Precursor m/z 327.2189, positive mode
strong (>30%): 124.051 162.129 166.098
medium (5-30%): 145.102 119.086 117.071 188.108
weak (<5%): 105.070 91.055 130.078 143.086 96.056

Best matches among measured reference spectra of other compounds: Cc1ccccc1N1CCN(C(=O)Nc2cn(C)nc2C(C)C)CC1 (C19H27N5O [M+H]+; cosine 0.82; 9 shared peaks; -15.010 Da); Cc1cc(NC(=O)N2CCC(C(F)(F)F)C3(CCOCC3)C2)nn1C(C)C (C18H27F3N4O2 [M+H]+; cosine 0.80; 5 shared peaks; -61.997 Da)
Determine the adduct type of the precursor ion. [M+H]+
From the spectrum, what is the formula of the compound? C19H26N4O
Write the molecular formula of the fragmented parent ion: C19H27N4O+
Inferred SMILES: Cc1cc(NC(=O)N2CCCc3ccccc3CC2)nn1C(C)C
MS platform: Bruker timsTOF Pro 2
Which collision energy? 40 eV
Collision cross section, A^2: 178.0
